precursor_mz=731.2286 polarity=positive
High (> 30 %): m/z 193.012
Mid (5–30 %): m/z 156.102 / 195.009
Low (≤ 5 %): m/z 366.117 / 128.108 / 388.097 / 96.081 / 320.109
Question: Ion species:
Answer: [2M+H]+
Question: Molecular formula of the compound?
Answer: C18H20FNO4S
Question: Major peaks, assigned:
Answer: 156.102 C8H14NO2+
Question: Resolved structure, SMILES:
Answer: COCC1(C(=O)O)CCN(C(=O)c2sc3cc(F)ccc3c2C)CC1
Question: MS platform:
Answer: Bruker timsTOF Pro 2
Question: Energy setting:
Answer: 60 eV
Question: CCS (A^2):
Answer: 264.6
